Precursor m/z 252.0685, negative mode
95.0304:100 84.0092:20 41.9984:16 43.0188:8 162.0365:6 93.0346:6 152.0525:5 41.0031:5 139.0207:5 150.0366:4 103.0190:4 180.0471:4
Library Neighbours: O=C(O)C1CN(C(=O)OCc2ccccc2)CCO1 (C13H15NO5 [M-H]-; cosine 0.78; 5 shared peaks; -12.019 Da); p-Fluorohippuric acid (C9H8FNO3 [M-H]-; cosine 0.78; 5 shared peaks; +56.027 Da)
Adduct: [M-H]-
Formula: C12H12FNO4
Precursor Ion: C12H11FNO4-
Fragments: 162.0365 C9H5FNO-, 152.0525 C8H7FNO-, 150.0366 C8H5FNO-, 95.0304 C6H4F-, 84.0092 C3H2NO2-, 43.0188 C2H3O-, 41.9984 CNO-, 41.0031 C2HO-
Smiles: O=C(O)C1CC(O)CN1C(=O)c1ccc(F)cc1
Instrument: Orbitrap ID-X
Collision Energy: 60% (normalized)
